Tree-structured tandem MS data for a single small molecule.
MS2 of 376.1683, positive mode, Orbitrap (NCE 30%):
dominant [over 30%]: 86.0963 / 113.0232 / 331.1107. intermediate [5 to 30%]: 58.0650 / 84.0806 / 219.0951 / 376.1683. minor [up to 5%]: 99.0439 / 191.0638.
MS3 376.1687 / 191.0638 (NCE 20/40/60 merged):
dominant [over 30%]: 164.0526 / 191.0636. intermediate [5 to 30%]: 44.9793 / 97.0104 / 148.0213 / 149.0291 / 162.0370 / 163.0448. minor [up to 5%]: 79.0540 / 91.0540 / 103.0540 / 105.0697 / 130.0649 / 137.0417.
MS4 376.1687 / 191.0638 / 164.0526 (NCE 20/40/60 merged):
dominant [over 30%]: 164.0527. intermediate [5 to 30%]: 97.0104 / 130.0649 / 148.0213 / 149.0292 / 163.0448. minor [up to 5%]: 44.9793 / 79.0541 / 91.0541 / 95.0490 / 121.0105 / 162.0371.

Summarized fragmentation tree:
C19H26N3O3S+, minus C9H15NO3 gives C10H11N2S+, minus CHN gives C9H10NS+
Which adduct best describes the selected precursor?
[M+H]+
Neutral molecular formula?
C19H25N3O3S
Give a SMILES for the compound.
Cc1cc(C)c2nc(N(CCCN(C)C)C(=O)C3=COCCO3)sc2c1
